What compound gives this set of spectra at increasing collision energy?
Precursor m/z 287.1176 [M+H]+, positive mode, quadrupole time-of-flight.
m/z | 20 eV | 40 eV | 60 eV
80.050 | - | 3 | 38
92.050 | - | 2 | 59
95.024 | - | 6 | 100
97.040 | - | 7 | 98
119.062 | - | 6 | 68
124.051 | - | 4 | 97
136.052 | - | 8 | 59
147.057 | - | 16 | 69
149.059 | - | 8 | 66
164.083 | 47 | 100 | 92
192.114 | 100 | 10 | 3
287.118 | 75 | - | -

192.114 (C10H14N3O+) dominates at low energy and 95.024 (C4H3N2O+) at high energy.
{"fragments": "192.114 C10H14N3O+; 164.083 C8H10N3O+; 147.057 C8H7N2O+; 136.052 C6H6N3O+; 124.051 C5H6N3O+; 119.062 C7H7N2+; 97.040 C4H5N2O+; 95.024 C4H3N2O+", "formula": "C11H18N4O3S", "name": "1-(3-ethoxypyrazin-2-yl)-N-methylpyrrolidine-3-sulfonamide", "smiles": "CCOc1nccnc1N1CCC(S(=O)(=O)NC)C1"}
